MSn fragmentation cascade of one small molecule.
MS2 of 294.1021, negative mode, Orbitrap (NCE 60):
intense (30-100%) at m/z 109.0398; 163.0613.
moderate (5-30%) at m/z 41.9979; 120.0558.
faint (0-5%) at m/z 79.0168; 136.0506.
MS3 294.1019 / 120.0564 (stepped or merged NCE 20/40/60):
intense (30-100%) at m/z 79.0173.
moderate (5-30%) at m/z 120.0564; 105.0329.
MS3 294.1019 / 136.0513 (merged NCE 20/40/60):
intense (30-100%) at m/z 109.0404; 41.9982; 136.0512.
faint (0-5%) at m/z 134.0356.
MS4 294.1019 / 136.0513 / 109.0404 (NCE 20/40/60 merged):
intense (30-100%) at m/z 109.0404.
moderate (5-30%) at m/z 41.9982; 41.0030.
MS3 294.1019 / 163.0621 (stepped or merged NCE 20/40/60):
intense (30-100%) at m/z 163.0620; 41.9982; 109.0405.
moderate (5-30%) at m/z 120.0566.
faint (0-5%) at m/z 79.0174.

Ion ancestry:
C12H16N5O2S-, minus C6H10N2O2S gives C6H6N3-
C12H16N5O2S-, minus C6H10N2OS gives C6H6N3O-, minus CHN gives C5H5N2O-
Precursor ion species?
[M-H]-
Elemental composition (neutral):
C12H17N5O2S
Structure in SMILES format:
COC(C)(C)c1nsc(NCc2nc(C)cc(=O)[nH]2)n1
